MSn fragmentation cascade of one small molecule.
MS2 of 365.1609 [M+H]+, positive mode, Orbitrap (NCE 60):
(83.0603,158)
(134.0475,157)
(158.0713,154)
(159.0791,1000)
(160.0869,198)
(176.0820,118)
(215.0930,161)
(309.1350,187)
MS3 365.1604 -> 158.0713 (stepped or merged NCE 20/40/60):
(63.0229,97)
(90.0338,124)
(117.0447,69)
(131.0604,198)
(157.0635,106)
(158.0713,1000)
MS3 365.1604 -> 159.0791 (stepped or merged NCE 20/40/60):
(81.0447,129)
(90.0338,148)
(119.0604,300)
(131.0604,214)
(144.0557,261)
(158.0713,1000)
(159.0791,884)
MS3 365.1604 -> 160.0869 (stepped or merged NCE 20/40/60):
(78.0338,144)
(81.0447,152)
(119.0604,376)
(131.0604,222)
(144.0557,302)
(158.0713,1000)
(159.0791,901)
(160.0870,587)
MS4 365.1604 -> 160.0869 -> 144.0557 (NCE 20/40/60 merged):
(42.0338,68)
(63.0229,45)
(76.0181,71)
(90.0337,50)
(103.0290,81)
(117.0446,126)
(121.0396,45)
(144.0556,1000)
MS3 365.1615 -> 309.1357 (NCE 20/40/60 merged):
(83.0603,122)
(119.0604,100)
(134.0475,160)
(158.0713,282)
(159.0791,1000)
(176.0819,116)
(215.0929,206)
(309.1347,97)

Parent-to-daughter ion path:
C20H21N4O3+ -(C11H13NO3)-> C9H8N3+
C20H21N4O3+ -(C11H12NO3)-> C9H9N3+
C20H21N4O3+ -(C11H11NO3)-> C9H10N3+ -(CH4)-> C8H6N3+
C20H21N4O3+ -(C3H4O)-> C17H17N4O2+
{"formula": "C20H20N4O3", "smiles": "Cc1nccn1-c1ccnc(C(=O)NCCc2ccc3c(c2)OCCO3)c1"}
